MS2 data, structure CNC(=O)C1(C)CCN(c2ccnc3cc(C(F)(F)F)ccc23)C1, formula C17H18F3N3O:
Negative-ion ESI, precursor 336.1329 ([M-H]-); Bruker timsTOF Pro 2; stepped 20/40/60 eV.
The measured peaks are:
112.0766 1.00, 210.0529 0.04, 211.0489 0.46, 237.0645 0.06, 292.1073 0.03, 293.0911 0.10, 336.1335 0.96
